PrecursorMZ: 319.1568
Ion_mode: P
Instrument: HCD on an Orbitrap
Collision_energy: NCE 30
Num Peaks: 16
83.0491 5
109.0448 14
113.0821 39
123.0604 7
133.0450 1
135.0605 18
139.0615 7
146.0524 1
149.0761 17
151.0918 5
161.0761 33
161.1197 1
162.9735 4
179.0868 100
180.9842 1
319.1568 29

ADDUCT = [M+H]+
FORMULA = C16H19FN4O2
DIAGNOSTIC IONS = 109.0448 = fluorobenzyl
SMILES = c1nnc(NC(=O)C2(c3cccc(F)c3)CCOCC2)n1CC
